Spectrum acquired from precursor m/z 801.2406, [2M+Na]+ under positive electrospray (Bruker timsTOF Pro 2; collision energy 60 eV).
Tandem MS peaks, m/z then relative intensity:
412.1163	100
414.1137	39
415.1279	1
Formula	C18H20ClN5O3
